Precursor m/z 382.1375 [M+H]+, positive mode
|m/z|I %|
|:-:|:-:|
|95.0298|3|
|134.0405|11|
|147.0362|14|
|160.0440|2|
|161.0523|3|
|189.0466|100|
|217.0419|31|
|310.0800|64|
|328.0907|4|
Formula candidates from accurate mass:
C20H22ClF2NO2 (-1.3 ppm), C16H23N5O2S2 (+2.4 ppm), C21H17F2N3O2 (+3.5 ppm), C15H27NO6S2 (+5.9 ppm); 114 CHNOPSFCl formulas within 10 ppm
Neutral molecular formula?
C21H17F2N3O2
Inferred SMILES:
O=C(c1nn(-c2ccc(F)cc2)ccc1=O)N(c1ccc(F)cc1)C1CCC1
Instrument:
Bruker timsTOF Pro 2
Energy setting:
40 eV
CCS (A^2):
181.1
